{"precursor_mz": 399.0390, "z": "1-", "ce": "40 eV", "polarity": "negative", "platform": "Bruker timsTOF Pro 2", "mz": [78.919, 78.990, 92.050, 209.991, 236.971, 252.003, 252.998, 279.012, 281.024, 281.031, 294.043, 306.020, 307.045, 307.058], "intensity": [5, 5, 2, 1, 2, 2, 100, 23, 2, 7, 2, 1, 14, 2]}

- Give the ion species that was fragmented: [M-H]-
- Anyone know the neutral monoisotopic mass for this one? 400.0456
- Precursor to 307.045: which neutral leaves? C2H4O2S
- Empirical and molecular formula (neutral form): C16H21BrN2O3S
- Functional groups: amide; tertiary amine; benzene ring; aryl bromide
- Give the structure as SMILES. O=C(CN1CCS(=O)(=O)CC1)NC1(c2ccc(Br)cc2)CCC1
- What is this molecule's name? N-[1-(4-bromophenyl)cyclobutyl]-2-(1,1-dioxo-1lambda6-thiomorpholin-4-yl)acetamide
